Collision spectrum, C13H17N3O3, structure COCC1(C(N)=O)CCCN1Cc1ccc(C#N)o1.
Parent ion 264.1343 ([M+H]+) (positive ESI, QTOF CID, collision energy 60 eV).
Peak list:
78.0339, 100%;
79.0179, 19%;
80.0494, 3%;
82.0654, 3%;
106.0292, 75%
